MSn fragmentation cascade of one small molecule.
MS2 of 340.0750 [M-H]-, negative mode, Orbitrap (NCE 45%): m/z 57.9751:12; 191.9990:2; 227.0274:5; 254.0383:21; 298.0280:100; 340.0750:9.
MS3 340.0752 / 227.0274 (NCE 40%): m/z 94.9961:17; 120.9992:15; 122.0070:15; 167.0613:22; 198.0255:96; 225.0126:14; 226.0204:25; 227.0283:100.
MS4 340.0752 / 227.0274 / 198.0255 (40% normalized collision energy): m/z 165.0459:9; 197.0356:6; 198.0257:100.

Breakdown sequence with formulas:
C17H14N3O3S-, minus C5H7NO2 gives C12H7N2OS-, minus CHO gives C11H6N2S-
Q: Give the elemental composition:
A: C17H15N3O3S
Q: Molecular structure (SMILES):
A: CC(C)OC(=O)c1ccc2nc(NC(=O)c3cccnc3)sc2c1
